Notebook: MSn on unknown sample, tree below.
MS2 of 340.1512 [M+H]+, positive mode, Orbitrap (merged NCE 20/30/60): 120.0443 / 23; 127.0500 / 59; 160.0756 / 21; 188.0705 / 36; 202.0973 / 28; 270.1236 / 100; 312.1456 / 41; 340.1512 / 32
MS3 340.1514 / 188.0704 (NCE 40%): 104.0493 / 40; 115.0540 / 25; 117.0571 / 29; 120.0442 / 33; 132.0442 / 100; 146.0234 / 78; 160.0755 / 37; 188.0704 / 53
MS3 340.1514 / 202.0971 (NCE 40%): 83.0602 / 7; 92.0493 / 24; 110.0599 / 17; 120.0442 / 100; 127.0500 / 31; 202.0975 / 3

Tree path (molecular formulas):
C16H18N7O2+, minus C5H8N6 gives C11H10NO2+
C16H18N7O2+, minus C5H6N4O gives C11H12N3O+
Chemical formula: C16H17N7O2. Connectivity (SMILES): Cn1ccnc1C(=O)c1cccc(NC(=O)CCCn2cnnn2)c1.
